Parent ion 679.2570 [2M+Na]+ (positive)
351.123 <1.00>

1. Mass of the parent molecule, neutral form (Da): 328.1336
2. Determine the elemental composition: C17H17FN4O2
3. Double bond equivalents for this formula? 11
4. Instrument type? Bruker timsTOF Pro 2
5. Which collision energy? 40 eV
6. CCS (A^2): 284.2
